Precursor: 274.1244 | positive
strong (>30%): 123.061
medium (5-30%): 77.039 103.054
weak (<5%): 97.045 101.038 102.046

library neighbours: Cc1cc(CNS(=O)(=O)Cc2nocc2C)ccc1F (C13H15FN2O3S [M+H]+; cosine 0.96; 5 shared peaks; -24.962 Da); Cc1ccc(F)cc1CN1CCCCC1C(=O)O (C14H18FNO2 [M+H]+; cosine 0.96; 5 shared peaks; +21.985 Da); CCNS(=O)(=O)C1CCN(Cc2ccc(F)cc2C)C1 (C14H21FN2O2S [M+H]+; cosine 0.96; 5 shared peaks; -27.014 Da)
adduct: [M+H]+
formula: C16H16FNO2
fragments: 123.061 C8H8F+, 103.054 C8H7+, 77.039 C6H5+
smiles: Cc1cc(CNCc2ccc(C(=O)O)cc2)ccc1F
instrument: Bruker timsTOF Pro 2
collision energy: 20/40/60 eV combined
ccs: 170.8
